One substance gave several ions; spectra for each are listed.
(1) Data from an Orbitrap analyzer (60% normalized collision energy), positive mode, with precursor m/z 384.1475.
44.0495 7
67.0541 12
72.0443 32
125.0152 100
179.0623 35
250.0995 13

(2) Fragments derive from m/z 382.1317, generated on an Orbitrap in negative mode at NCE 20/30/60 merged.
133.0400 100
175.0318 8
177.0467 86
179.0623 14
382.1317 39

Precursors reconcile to 383.1402 from 384.1475 as [M+H]+, 383.1390 from 382.1317 as [M-H]-.
FORMULA	C21H22ClN3O2
FRAGMENTS	from the [M+H]+ precursor, 250.0995 C14H17ClNO+; 179.0623 C11H12Cl+; 125.0152 C7H6Cl+; 72.0443 C3H6NO+; 67.0541 C5H7+
SMILES	O=C(NCCn1cc(-c2ccco2)cn1)C1(c2ccc(Cl)cc2)CCCC1
